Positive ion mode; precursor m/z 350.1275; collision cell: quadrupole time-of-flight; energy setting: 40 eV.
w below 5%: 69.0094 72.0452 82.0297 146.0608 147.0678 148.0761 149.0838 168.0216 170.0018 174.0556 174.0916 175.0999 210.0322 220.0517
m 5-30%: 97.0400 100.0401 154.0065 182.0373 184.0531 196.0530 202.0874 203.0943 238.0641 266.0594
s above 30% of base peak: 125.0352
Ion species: [M+H]+
Exact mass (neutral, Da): 349.1193
Elemental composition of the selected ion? C17H21ClN3O3+
Interpreted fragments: 238.0641 C12H13ClNO2+; 202.0874 C12H12NO2+; 196.0530 C10H11ClNO+; 184.0531 C9H11ClNO+; 182.0373 C9H9ClNO+; 154.0065 C7H5ClNO+; 125.0352 C5H5N2O2+; 97.0400 C4H5N2O+
Identify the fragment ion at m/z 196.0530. C10H11ClNO+
Single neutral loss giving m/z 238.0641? C5H8N2O
Proposed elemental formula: C17H20ClN3O3
From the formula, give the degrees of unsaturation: 9
Which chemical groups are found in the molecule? amide; benzene ring; aryl chloride
Connectivity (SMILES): CC1CN(C(=O)CCc2nc(C(C)C)no2)c2cccc(Cl)c2O1
Give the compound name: 1-(8-chloro-2-methyl-3,4-dihydro-2H-1,4-benzoxazin-4-yl)-3-[3-(propan-2-yl)-1,2,4-oxadiazol-5-yl]propan-1-one
